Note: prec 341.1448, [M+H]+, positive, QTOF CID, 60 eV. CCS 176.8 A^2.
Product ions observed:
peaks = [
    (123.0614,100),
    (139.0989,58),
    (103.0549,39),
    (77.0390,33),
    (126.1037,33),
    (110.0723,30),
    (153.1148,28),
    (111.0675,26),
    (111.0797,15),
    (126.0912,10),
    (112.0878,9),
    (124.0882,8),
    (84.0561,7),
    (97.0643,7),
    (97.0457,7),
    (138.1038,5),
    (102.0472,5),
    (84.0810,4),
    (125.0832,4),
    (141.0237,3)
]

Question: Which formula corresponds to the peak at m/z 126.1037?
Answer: C6H12N3+
Question: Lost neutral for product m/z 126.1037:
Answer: C9H10FNO2S
Question: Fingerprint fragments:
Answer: 77.0390 = phenyl
Question: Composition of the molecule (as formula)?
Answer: C15H21FN4O2S
Question: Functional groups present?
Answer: sulfonamide; benzene ring; aryl fluoride
Question: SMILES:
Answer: Cc1ccc(CS(=O)(=O)NCc2nnc(C(C)C)n2C)cc1F
